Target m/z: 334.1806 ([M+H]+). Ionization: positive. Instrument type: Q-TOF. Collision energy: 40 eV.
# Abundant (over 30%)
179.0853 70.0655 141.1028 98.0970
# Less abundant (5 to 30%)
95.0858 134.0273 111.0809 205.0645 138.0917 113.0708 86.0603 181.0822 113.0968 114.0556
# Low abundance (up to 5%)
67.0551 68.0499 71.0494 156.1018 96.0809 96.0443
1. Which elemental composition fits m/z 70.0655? C4H8N+
2. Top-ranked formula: C14H27N3O4S
3. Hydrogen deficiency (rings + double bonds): 3
4. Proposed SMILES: CCNS(=O)(=O)C1CCN(C(=O)NCCC2CCCCO2)C1
5. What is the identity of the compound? 3-(ethylsulfamoyl)-N-[2-(oxan-2-yl)ethyl]pyrrolidine-1-carboxamide
